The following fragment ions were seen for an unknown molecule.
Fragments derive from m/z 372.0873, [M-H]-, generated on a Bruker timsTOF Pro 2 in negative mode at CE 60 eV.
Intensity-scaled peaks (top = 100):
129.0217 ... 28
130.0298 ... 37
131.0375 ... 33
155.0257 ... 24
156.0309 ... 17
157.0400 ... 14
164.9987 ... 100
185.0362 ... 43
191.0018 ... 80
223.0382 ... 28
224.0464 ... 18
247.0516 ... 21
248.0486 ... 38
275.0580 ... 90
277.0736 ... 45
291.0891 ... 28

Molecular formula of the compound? C17H16ClN5O3
Molecular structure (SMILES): Cn1ncc2c1CCN(C(=O)c1cc3c(cc1Cl)NC(=O)C3)C2C(N)=O
